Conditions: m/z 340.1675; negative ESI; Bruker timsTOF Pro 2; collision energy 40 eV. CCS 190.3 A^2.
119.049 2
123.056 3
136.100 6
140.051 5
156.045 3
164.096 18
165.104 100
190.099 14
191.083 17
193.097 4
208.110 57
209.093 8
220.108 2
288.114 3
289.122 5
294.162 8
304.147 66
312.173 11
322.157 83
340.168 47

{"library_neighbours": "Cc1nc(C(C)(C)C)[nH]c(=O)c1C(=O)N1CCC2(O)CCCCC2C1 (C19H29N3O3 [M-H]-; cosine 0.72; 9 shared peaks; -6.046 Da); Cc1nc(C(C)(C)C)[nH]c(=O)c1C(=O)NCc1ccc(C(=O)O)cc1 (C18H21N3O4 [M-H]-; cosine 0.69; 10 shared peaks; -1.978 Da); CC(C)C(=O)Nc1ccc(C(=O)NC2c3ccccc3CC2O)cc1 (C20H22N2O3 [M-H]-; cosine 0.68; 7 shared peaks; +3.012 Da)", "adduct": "[M-H]-", "formula": "C19H23N3O3", "smiles": "Cc1nc(C(C)(C)C)[nH]c(=O)c1C(=O)NC1c2ccccc2CC1O", "name": "2-tert-butyl-N-(2-hydroxy-2,3-dihydro-1H-inden-1-yl)-4-methyl-6-oxo-1,6-dihydropyrimidine-5-carboxamide"}
